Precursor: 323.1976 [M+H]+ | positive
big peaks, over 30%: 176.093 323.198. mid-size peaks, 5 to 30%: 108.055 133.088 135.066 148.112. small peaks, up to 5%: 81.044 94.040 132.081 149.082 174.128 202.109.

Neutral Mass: 322.1906
Candidate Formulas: C14H27FN2O5 (-0.2 ppm), C18H22N6 (-0.8 ppm), C15H31O5P (-1.8 ppm), C16H31ClO4 (-2.4 ppm); 12 CHNOPSFCl formulas within 5 ppm
Formula: C18H22N6
Fragments: 202.109 C10H12N5+; 176.093 C8H10N5+; 174.128 C12H16N+; 148.112 C10H14N+; 135.066 C6H7N4+; 133.088 C9H11N+; 132.081 C9H10N+
Rdbe: 11
Name: 1-(2,3-dimethylphenyl)-4-{3-methyl-[1,2,4]triazolo[4,3-a]pyrazin-8-yl}piperazine
Smiles: Cc1c(C)cccc1N1CCN(c2nccn3c(C)nnc23)CC1
Instrument: Orbitrap ID-X
Collision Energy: merged NCE 20/30/60
